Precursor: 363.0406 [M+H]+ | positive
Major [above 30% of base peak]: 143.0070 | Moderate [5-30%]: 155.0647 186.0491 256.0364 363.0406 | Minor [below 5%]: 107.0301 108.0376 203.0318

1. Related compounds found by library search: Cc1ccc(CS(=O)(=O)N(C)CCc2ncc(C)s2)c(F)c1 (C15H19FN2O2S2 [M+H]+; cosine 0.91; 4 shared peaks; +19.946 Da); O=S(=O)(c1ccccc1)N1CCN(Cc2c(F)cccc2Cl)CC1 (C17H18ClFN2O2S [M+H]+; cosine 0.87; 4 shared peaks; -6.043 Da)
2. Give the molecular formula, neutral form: C14H16ClFN2O2S2
3. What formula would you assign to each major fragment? 107.0301 C7H4F+
4. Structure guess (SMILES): Cc1cnc(CCN(C)S(=O)(=O)Cc2cc(Cl)ccc2F)s1
5. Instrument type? Bruker timsTOF Pro 2
6. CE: 20/40/60 eV combined
7. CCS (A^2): 176.5
